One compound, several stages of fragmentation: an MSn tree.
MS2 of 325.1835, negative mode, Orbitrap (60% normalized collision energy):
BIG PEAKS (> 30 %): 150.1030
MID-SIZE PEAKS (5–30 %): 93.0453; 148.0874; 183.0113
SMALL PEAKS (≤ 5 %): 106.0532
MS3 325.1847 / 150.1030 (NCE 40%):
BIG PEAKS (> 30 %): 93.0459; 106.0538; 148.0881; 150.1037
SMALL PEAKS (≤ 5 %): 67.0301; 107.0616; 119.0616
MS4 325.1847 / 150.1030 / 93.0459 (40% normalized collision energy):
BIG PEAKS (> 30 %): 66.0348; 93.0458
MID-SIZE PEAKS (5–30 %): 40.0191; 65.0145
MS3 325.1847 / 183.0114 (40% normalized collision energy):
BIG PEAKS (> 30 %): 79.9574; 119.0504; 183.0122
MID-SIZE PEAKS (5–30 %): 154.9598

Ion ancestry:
C16H23F2N4O-, minus C8H11F2NO gives C8H12N3-, minus C3H7N gives C5H5N2-
{"adduct": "[M-H]-", "formula": "C16H24F2N4O", "smiles": "O=C(NCC1CCCCC1(F)F)N1CCC(c2cnc[nH]2)CC1"}
